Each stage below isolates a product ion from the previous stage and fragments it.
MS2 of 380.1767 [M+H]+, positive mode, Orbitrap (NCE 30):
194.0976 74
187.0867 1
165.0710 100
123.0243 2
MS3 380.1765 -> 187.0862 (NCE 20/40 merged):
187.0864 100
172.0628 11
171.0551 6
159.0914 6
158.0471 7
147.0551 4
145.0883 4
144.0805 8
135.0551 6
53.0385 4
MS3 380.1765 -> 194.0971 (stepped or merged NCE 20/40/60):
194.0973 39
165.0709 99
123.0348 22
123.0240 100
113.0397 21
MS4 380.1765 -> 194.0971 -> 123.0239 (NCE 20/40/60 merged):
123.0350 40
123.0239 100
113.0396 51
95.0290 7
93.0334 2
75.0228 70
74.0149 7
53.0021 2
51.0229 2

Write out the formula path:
C22H23FN3O2+ -(C11H12FNO)-> C11H11N2O+
C22H23FN3O2+ -(C11H10N2O)-> C11H13FNO+ -(C4H9N)-> C7H4FO+
Proposed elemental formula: C22H22FN3O2
Which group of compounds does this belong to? Carbonyl compounds
Which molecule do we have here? droperidol
Inferred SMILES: O=C(CCCN1CC=C(n2c(=O)[nH]c3ccccc32)CC1)c1ccc(F)cc1
